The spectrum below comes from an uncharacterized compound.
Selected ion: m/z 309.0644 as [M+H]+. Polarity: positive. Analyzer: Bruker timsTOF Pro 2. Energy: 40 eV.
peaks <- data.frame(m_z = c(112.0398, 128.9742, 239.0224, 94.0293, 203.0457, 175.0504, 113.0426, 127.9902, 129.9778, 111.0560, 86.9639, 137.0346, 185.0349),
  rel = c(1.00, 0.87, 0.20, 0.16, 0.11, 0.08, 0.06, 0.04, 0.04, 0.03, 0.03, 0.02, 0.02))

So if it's [M+H]+, the molecule itself is 309.0644 - 1.0073 = 308.0571 Da.
Accurate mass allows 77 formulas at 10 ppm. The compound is C14H13ClN2O4 (+2.4 ppm, 9 rings plus double bonds).
Interpreting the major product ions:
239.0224 C10H8ClN2O3+, loss of C4H6O
203.0457 C10H7N2O3+, loss of C4H7ClO
175.0504 C9H7N2O2+, loss of C5H7ClO2
128.9742 C5H2ClO2+, loss of C9H12N2O2
127.9902 C5H3ClNO+, loss of C9H11NO3
112.0398 C5H6NO2+, loss of C9H8ClNO2
94.0293 C5H4NO+, loss of C9H10ClNO3
Annotation: O=C(Nc1ccnc(OC2CCOC2)c1)c1ccoc1Cl, C14H13ClN2O4
